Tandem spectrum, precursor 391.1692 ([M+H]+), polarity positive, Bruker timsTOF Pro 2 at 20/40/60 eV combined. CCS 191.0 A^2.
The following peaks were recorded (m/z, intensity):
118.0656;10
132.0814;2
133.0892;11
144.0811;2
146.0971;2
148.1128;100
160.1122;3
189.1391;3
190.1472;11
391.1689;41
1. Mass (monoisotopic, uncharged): 390.1613
2. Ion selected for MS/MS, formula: C20H27N2O4S+
3. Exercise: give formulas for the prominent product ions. 190.1472 C12H18N2+, 160.1122 C11H14N+, 148.1128 C10H14N+, 133.0892 C9H11N+, 118.0656 C8H8N+
4. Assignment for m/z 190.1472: C12H18N2+
5. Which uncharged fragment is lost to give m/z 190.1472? C8H9O4S
6. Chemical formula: C20H26N2O4S
7. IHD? 9
8. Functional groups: methoxy, aniline nitrogen, sulfonamide, benzene ring, piperazine
9. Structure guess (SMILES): CCc1ccccc1N1CCN(S(=O)(=O)c2cc(OC)ccc2OC)CC1
